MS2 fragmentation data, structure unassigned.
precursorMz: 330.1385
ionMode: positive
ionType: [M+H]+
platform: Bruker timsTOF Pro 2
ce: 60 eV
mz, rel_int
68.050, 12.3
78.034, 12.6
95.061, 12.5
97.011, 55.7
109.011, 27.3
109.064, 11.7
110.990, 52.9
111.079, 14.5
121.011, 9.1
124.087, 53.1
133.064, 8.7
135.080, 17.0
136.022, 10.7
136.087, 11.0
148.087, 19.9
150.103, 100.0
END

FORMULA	C16H19N5OS
SMILES	CCc1nc2n(n1)CC(NCc1cc(-c3cccs3)on1)CC2
